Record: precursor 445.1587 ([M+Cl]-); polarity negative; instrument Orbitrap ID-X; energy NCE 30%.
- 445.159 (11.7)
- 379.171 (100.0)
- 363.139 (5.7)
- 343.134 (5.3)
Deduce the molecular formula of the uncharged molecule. C22H28F2O5. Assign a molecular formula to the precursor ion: C22H28ClF2O5-. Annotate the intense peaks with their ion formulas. 379.171 C21H25F2O4-, 343.134 C20H20FO4-. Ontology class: Hydroxysteroids. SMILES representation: CC1CC2C3CC(F)C4=CC(=O)C=CC4(C)C3(F)C(O)CC2(C)C1(O)C(=O)CO.
